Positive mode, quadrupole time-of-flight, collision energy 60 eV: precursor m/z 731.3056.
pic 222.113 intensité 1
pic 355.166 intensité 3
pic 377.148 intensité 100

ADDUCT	[2M+Na]+
FORMULA	C20H22N2O4
PRECURSOR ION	C40H44N4NaO8+
RDBE	11
SMILES	CC(O)C1CCN(C(=O)c2occc2CN2C(=O)Cc3ccccc32)C1
